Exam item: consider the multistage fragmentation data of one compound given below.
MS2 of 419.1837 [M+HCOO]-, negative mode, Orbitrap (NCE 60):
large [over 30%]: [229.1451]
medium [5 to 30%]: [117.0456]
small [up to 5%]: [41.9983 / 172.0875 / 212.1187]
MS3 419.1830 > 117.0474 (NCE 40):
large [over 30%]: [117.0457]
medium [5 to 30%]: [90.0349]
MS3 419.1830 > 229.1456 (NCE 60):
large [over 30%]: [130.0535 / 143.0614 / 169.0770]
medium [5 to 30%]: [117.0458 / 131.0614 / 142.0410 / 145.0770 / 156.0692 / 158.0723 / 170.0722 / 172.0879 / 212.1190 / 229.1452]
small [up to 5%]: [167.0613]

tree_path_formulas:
C22H23N6O3- -(C9H6N2O3)-> C13H17N4-
{"formula": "C21H22N6O", "class": "Benzenoids > Benzene and substituted derivatives > N-phenylureas", "name": "Glasdegib", "smiles": "c1ccc2[nH]c(C3CC(NC(=O)Nc4ccc(C#N)cc4)CCN3C)nc2c1"}
